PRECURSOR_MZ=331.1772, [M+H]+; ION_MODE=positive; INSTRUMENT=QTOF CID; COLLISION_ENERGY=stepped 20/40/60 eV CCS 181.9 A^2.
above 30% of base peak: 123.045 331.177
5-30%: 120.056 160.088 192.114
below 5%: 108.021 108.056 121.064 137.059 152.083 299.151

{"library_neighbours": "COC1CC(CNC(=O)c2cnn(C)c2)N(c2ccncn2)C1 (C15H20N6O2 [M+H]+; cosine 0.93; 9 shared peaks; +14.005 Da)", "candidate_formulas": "C17H22N4O3 (+2.2 ppm), C9H26N6O5S (+4.2 ppm), C13H26F3N2O2P (+4.6 ppm), C14H28F2O4S (+6.9 ppm), C22H22N2O (-10.0 ppm); 39 CHNOPSFCl formulas within 10 ppm", "formula": "C17H22N4O3", "fragments": "192.114 C10H14N3O+, 160.088 C9H10N3+, 137.059 C8H9O2+, 123.045 C7H7O2+, 120.056 C6H6N3+", "rdbe": "9", "groups": "amide; methoxy; pyrrolidine; furan; pyrimidine", "smiles": "CCc1occc1C(=O)NCC1CC(OC)CN1c1ccncn1"}
